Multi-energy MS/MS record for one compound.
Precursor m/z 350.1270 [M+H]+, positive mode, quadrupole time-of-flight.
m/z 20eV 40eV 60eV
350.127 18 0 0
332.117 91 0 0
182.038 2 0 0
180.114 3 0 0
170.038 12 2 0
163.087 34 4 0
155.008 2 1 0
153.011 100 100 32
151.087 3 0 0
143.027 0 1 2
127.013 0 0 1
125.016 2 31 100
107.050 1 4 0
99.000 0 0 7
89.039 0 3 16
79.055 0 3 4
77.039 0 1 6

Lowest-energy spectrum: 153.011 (C8H6ClO+) on top. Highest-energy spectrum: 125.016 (C7H6Cl+) on top.
{"fragments": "332.117 C17H19ClN3O2+; 170.038 C8H9ClNO+; 163.087 C9H11N2O+; 153.011 C8H6ClO+; 125.016 C7H6Cl+; 89.039 C7H5+", "formula": "C17H20ClN3O3", "smiles": "Cc1cc(Cl)cc(C(=O)NCC2CC(c3nc(C)no3)CC2O)c1", "name": "3-chloro-N-{[(1R,2R,4S)-2-hydroxy-4-(3-methyl-1,2,4-oxadiazol-5-yl)cyclopentyl]methyl}-5-methylbenzamide"}
